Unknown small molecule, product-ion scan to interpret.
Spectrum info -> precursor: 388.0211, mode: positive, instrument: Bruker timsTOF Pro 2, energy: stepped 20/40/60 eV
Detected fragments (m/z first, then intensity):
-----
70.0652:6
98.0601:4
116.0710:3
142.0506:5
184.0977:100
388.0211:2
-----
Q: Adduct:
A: [M+H]+
Q: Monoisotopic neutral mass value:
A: 387.0140
Q: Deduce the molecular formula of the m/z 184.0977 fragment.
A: C9H14NO3+
Q: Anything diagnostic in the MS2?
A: 70.0652 = pyrrolinium (proline/pyrrolidine immonium)
Q: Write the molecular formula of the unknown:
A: C15H18BrNO4S
Q: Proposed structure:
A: O=C(O)C1CCN(C(=O)CCCS(=O)c2ccc(Br)cc2)C1
Q: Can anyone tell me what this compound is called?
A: 1-[4-(4-bromobenzenesulfinyl)butanoyl]pyrrolidine-3-carboxylic acid
